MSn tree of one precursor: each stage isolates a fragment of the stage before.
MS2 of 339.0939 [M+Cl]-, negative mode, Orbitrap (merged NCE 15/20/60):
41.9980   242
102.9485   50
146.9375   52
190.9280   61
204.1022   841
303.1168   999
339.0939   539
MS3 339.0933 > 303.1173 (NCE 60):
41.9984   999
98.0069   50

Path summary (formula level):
C16H20ClN2O2S- -(ClH)-> C16H19N2O2S-
{"formula": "C16H20N2O2S", "smiles": "CC(O)(CCc1ccccc1)CNC(=O)Nc1cccs1"}
